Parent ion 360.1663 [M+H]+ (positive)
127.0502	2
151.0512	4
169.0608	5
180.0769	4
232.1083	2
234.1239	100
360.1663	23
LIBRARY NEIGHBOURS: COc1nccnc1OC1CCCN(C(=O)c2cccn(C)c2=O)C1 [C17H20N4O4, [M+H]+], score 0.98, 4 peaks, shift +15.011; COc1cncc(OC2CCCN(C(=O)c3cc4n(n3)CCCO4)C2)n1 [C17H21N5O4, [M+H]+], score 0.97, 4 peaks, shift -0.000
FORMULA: C17H21N5O4
SMILES: O(c1ncc(OC)cn1)C1CCN(C(=O)c2cc3n(n2)CCCO3)CC1
INSTRUMENT: Orbitrap ID-X
COLLISION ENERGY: NCE 15%
